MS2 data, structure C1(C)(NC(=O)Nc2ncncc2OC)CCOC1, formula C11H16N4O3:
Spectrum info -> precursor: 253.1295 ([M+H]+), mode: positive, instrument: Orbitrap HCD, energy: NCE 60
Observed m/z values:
Big peaks: m/z 111.0431 126.0667 [C5H8N3O+]
Mid-size peaks: m/z 83.0480 [C3H5N3+]
Small peaks: m/z 43.0180 [C2H3O+] 84.0321 [C3H4N2O+] 109.0401 [C5H5N2O+]
